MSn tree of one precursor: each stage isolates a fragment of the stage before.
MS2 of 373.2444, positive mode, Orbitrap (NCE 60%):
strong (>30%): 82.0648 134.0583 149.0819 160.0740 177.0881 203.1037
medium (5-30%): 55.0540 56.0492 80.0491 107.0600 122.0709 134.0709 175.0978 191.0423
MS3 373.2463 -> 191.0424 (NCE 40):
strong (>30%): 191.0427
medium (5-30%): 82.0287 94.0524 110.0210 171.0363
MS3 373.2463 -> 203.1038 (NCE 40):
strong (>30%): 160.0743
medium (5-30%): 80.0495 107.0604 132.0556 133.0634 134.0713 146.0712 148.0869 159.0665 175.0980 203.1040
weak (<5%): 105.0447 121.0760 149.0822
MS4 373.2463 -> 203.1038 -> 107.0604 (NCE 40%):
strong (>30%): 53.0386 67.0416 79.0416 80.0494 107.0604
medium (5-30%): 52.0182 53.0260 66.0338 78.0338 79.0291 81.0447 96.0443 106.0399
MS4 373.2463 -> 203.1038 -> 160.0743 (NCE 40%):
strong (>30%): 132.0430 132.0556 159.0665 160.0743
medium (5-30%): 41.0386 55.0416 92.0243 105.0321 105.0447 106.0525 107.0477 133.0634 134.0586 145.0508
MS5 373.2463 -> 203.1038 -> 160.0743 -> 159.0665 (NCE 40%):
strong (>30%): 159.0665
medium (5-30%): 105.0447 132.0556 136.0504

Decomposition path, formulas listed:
C18H29N8O+ -(C9H18N2O)-> C9H11N6+ -(C3H4N4)-> C6H7N2+
C18H29N8O+ -(C9H18N2O)-> C9H11N6+ -(CH3N2)-> C8H8N4+ -(H)-> C8H7N4+
Adduct	[M+H]+
Formula	C18H28N8O
Smiles	CC1CCC(NC(=O)CN2CCN(c3ncnc4c3nnn4C)CC2)CC1
